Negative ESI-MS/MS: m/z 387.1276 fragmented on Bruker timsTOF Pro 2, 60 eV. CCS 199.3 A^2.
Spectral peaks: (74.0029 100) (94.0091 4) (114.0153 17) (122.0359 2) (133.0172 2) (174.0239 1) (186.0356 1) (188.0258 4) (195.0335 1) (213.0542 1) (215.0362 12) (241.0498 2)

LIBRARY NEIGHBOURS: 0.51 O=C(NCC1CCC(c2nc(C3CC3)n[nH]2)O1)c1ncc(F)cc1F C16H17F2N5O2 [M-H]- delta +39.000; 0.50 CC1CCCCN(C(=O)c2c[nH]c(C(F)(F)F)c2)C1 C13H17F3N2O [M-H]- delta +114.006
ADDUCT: [M-H]-
FORMULA: C19H18F2N4O3
SMILES: COc1ccc(Cn2ncc(C)c2NC(=O)c2ncc(F)cc2F)cc1OC
